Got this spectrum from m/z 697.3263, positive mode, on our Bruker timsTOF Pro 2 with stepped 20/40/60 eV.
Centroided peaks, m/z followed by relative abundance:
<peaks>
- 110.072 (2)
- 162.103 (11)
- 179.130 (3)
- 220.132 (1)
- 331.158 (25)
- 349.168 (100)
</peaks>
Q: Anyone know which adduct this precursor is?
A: [2M+H]+
Q: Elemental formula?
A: C17H21FN4O3
Q: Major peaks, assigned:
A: 162.103 C9H12N3+
Q: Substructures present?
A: amide; alcohol; benzene ring; aryl fluoride
Q: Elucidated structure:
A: Cn1cnnc1C1CC(O)C(CNC(=O)COc2ccccc2F)C1
Q: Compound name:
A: 2-(2-fluorophenoxy)-N-{[(1R,2R,4S)-2-hydroxy-4-(4-methyl-4H-1,2,4-triazol-3-yl)cyclopentyl]methyl}acetamide
